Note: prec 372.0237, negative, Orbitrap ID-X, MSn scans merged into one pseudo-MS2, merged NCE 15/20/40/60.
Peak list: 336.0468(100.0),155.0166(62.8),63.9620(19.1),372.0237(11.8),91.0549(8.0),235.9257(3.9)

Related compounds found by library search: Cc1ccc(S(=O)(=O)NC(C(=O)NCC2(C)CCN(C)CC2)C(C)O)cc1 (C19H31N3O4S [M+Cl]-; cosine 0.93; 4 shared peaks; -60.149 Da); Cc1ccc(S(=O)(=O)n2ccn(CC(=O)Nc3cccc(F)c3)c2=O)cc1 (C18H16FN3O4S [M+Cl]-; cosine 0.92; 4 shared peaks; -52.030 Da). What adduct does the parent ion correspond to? [M+Cl]-. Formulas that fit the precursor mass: C16H16ClNO3S (+1.1 ppm), C22H8FNO2 (+1.2 ppm), C11H11ClF3N5O2 (-3.1 ppm), C14H12FN3O4S (+3.1 ppm); 46 CHNOPSFCl formulas within 5 ppm. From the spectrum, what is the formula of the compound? C16H16ClNO3S. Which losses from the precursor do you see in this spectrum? ClH (hydrogen chloride) to 336.0468. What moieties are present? amide; sulfone; benzene ring; aryl chloride. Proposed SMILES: Cc1ccc(S(=O)(=O)CCC(=O)Nc2ccc(Cl)cc2)cc1.
